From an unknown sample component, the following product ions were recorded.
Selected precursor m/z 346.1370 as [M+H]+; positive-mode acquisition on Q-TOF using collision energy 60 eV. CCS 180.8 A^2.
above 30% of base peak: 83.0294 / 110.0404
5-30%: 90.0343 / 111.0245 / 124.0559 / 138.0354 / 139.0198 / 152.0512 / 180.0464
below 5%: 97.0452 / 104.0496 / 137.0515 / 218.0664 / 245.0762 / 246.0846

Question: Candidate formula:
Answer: C18H17F2N3O2
Question: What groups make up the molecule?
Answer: amide; aniline nitrogen; benzene ring; aryl fluoride
Question: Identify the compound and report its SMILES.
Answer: CC(=O)Nc1ccc(F)c(C(=O)Nc2ccc(F)cc2NC2CC2)c1
